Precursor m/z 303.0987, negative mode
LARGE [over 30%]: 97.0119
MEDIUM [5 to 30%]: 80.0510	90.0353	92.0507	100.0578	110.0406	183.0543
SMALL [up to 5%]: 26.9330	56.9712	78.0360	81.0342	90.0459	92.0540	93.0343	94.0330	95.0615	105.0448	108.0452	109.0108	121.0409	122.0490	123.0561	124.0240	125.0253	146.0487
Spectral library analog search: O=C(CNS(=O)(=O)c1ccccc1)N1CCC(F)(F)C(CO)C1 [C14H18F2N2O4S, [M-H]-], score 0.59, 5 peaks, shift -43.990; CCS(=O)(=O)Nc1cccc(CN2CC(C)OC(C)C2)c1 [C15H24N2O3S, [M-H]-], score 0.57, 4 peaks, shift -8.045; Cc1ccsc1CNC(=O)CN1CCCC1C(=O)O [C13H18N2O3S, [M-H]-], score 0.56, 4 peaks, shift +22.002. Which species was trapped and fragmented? [M-H]-. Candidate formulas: C13H18F2N2O2S (+0.9 ppm), C16H20N2S2 (-2.7 ppm), C8H13F5N6O (-3.7 ppm), C9H21ClN2O7 (+7.4 ppm), C13H13FN6O2 (-8.0 ppm); 50 CHNOPSFCl formulas within 10 ppm. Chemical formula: C13H18F2N2O2S. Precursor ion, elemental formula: C13H17F2N2O2S-. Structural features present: alcohol, urea, piperidine, thiophene. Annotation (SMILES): C1(F)(F)CCN(C(=O)NCc2ccc(C)s2)CC1CO. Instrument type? Bruker timsTOF Pro 2. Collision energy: 60 eV. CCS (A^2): 178.3.
